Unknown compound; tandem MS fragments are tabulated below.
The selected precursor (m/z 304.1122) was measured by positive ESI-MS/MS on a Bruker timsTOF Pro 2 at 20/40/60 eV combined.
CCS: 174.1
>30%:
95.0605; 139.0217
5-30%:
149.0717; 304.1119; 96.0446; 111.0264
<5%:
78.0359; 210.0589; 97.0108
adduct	[M+H]+
formula	C15H17N3O2S
smiles	CCc1ccsc1C(=O)NCCC(=O)Nc1ccncc1
